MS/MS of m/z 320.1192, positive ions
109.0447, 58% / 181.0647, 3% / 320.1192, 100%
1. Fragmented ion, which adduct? [M+H]+
2. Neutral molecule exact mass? 319.1121
3. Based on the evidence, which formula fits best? C19H14FN3O
4. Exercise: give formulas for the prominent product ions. 109.0447 C7H6F+
5. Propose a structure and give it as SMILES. O=c1c2cc(-c3ccccc3)nn2ccn1Cc1ccccc1F
6. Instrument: Orbitrap ID-X
7. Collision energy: 20% (normalized)
